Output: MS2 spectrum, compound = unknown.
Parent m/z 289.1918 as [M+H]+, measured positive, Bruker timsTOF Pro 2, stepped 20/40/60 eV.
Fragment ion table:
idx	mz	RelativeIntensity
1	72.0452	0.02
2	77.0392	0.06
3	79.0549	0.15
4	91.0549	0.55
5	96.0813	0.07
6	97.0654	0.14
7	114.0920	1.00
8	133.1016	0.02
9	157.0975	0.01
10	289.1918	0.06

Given [M+H]+, one obtains M = 289.1918 - 1.0073 = 288.1845 Da.
Taking C17H24N2O2 from the 11 candidates at 10 ppm (+2.6 ppm error, RDBE 7).
Assigned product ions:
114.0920 C6H12NO+, loss of C11H13NO
97.0654 C6H9O+, loss of C11H16N2O
96.0813 C6H10N+, loss of C11H15NO2
91.0549 C7H7+, loss of C10H18N2O2; benzyl/tropylium
79.0549 C6H7+, loss of C11H18N2O2
77.0392 C6H5+, loss of C11H20N2O2; phenyl
Structure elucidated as c1ccccc1C(CCC)NC(=O)NC1CC2CCC1O2; its formula is C17H24N2O2.
